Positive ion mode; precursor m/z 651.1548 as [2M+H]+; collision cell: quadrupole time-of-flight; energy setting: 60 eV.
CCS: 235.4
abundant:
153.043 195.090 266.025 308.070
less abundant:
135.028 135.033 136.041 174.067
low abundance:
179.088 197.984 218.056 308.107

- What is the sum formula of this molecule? C13H15N3O5S
- Give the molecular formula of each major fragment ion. 308.070 C13H14N3O4S+; 197.984 C7H4NO4S+
- how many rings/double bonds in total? 8
- Name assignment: 3-(1H-imidazole-4-sulfonamido)-4-propoxybenzoic acid
- In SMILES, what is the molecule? CCCOc1ccc(C(=O)O)cc1NS(=O)(=O)c1c[nH]cn1
